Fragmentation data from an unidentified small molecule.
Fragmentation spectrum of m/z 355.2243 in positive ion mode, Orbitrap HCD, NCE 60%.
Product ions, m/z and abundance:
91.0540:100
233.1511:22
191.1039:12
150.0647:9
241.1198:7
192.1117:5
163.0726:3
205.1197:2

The [M+H]+ assignment implies a neutral mass of 355.2243 - 1.0073 = 354.2170 Da.
Taking C19H26N6O from the 19 candidates at 5 ppm (+0.6 ppm error, RDBE 10).
My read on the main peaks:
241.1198 C12H13N6+, loss of C7H14O
233.1511 C11H17N6+, loss of C8H10O
192.1117 C8H12N6+, loss of C11H15O
191.1039 C8H11N6+, loss of C11H16O
91.0540 C7H7+, loss of C12H20N6O; benzyl/tropylium
Conclusion: roscovitine, C19H26N6O, c1ccccc1CNc1nc(NC(CC)CO)nc2c1ncn2C(C)C.
Which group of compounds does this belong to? Imidazopyrimidines / Purines and purine derivatives
Which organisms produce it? Ophioparma ventosa
